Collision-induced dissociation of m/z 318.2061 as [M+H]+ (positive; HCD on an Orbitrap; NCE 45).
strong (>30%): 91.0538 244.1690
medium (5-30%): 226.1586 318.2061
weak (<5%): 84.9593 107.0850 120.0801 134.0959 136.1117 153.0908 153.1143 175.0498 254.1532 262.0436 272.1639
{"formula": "C19H27NO3", "smiles": "CCOC(=O)C12CCC(O)CC1CCN(Cc1ccccc1)C2"}
